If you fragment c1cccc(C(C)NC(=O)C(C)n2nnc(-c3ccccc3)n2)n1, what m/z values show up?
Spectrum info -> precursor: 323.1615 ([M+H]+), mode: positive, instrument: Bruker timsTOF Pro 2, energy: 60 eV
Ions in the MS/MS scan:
Big peaks (above 30% of base peak):
106.065, 78.034
Mid-size peaks (5-30%):
104.050, 77.039
Small peaks (below 5%):
79.054
Ion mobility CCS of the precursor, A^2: 180.2
